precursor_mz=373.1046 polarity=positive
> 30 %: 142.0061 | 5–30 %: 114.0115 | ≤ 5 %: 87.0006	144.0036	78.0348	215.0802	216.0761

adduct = [M+H]+
neutral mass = 372.0965
formula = C16H16ClF3N4O
fragments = 142.0061 C6H5ClNO+
smiles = Cn1cc(Cl)cc1C(=O)N1CCN(c2ccc(C(F)(F)F)cn2)CC1
instrument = Bruker timsTOF Pro 2
collision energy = 40 eV
ccs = 182.9
